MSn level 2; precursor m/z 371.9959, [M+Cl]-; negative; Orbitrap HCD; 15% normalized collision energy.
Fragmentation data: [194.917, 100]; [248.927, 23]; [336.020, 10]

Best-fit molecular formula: C16H13Cl2NO3. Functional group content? ester, amide, benzene ring, aryl chloride. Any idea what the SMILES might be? Cc1ccc(Cl)cc1NC(=O)COC(=O)c1cccc(Cl)c1.
